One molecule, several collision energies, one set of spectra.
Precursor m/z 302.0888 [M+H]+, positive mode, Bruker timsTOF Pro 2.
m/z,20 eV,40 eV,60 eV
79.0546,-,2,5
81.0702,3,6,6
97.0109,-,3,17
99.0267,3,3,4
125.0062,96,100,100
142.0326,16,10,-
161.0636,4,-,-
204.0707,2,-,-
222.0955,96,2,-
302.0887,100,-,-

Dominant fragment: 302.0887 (C13H20NO3S2+) at low energy, 125.0062 (C6H5OS+) at high energy.
FRAGMENTS: 222.0955 C12H16NOS+, 142.0326 C6H8NOS+, 125.0062 C6H5OS+, 97.0109 C5H5S+
FORMULA: C13H19NO3S2
SMILES: C1(S(C)(=O)=O)CCCC(NC(=O)c2sccc2C)C1
